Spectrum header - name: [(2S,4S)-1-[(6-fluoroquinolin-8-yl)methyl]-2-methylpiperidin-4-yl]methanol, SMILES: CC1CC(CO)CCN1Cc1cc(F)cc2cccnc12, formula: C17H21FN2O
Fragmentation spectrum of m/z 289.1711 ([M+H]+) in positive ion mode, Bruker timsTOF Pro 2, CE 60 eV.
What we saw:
160.0562/100% "C10H7FN+"
133.0452/41%
140.0499/27% "C10H6N+"
134.0416/19%
159.0486/18% "C10H6FN+"
113.0390/5% "C9H5+"
158.0406/3% "C10H5FN+"
107.0299/2%
CCS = 164.2
